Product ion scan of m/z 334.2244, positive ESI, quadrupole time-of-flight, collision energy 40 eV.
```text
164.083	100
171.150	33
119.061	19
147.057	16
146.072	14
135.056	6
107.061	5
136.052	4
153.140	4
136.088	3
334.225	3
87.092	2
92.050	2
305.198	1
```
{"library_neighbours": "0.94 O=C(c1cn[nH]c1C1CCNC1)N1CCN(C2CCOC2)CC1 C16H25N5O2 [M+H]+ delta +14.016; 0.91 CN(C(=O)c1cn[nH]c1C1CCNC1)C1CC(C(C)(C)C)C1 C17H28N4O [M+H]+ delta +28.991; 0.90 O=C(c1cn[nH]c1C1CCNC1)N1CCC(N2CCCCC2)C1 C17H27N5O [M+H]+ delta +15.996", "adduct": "[M+H]+", "candidate_formulas": "C17H27N5O2 (+1.9 ppm), C12H25F2N9 (-8.9 ppm), C14H28F5N3 (-9.6 ppm); 12 CHNOPSFCl formulas within 10 ppm", "formula": "C17H27N5O2", "rdbe": "7", "groups": "amide; alcohol; secondary amine; tertiary amine; piperazine; pyrrolidine; pyrazole", "smiles": "O=C(c1cn[nH]c1C1CCNC1)N1CCN(C2CCCC2O)CC1", "name": "2-{4-[5-(pyrrolidin-3-yl)-1H-pyrazole-4-carbonyl]piperazin-1-yl}cyclopentan-1-ol"}
